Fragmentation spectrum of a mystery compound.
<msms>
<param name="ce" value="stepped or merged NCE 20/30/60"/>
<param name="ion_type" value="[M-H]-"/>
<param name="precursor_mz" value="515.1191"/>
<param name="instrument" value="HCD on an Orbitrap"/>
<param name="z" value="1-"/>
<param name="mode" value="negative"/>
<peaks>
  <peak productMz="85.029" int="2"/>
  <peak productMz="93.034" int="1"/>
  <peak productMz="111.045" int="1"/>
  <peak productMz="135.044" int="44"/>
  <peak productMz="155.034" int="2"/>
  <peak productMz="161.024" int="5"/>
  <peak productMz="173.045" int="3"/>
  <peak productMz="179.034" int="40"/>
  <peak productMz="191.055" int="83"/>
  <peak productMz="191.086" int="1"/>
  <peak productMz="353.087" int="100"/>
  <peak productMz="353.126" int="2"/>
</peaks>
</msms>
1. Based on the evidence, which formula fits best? C25H24O12
2. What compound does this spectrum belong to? Dicaffeoylquinic acid
3. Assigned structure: O=C(C=Cc1ccc(O)c(O)c1)OC1CC(O)(C(=O)O)CC(OC(=O)C=Cc2ccc(O)c(O)c2)C1O
